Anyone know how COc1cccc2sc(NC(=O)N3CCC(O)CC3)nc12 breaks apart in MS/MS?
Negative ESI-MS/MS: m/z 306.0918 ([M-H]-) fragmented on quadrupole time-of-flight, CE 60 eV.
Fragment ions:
strong (>30%): 162.997 [C7H3N2OS-] 190.992 [C8H3N2O2S-]
medium (5-30%): 102.035 107.991 131.063 135.002 [C6H3N2S-] 135.986 138.002 139.011 150.002 [C7H4NOS-] 164.005 [C7H4N2OS-]
weak (<5%): 148.994 [C7H3NOS-]
